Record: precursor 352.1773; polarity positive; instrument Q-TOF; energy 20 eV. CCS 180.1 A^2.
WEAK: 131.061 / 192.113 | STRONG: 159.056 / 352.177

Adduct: [M+H]+
Formula: C19H21N5O2
Fragments: 159.056 C9H7N2O+
Groups: amide; methoxy; benzene ring; pyridine; piperazine; imidazole
Smiles: COc1ccnc(N2CCN(C(=O)c3ccc4c(c3)ncn4C)CC2)c1
